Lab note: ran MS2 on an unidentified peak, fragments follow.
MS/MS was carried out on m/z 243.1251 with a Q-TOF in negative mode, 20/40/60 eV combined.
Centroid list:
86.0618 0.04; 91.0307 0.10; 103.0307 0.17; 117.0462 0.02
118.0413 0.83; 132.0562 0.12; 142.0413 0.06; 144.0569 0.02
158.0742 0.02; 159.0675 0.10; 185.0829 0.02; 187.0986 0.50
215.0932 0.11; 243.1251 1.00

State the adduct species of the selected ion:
[M-H]-
Deduce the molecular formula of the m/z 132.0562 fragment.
C7H6N3-
Which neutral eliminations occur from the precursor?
C2H4 (ethylene) to 215.0932
Elemental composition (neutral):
C13H16N4O
rdbe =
8
SMILES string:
CCC(=O)N1CCC(Nc2ccc(C#N)nc2)C1
